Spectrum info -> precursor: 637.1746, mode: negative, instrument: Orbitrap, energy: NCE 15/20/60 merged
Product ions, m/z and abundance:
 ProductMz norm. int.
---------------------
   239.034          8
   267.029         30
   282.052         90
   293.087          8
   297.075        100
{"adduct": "[M+HCOO]-", "formula": "C28H32O14", "np_class": "Shikimates and Phenylpropanoids / Isoflavonoids / Isoflavones", "groups": "alcohol, methoxy, glycoside, benzene ring", "smiles": "o1cc(-c2ccc(OC)cc2)c(=O)c2ccc(OC3OC(COC4OCC(O)(CO)C4O)C(O)C(O)C3O)c(OC)c12", "reported_from": "Glycosmis pentaphylla"}
